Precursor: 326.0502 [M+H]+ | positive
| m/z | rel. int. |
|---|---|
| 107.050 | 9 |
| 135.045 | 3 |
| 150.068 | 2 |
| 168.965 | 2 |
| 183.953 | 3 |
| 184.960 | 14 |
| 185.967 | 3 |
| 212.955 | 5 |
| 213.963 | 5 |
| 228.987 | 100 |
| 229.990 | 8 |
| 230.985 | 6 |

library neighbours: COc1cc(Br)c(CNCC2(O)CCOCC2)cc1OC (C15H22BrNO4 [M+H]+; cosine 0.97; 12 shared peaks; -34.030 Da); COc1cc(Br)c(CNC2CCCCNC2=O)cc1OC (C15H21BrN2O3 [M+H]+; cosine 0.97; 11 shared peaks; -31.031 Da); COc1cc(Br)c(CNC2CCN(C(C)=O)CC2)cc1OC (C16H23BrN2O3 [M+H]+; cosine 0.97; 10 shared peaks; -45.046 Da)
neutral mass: 325.0426
formula: C13H16BrN3O2
fragments: 228.987 C9H10BrO2+; 212.955 C8H6BrO2+; 184.960 C7H6BrO+; 107.050 C7H7O+
diagnostic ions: 107.050 = hydroxybenzyl
groups: methoxy; secondary amine; benzene ring; pyrazole; aryl bromide
smiles: COc1cc(Br)c(CNCc2cc[nH]n2)cc1OC
instrument: Bruker timsTOF Pro 2
collision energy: 40 eV
ccs: 167.6
